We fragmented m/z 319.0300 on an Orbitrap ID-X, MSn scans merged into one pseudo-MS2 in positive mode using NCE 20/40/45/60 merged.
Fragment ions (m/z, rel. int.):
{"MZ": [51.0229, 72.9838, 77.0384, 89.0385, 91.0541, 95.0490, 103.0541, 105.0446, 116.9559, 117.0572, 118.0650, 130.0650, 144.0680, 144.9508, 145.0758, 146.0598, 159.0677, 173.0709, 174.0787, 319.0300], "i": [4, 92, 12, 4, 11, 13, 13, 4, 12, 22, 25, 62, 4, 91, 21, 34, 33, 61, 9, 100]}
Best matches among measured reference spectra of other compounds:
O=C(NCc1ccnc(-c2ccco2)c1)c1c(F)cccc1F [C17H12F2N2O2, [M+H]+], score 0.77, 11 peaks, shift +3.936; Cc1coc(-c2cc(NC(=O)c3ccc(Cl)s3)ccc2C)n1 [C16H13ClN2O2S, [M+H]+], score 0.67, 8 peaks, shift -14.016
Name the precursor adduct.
[M+H]+
Formula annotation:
C15H11ClN2O2S
Top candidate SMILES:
c1cc(CNC(=O)c2ccc(Cl)s2)cc(-c2ccco2)n1
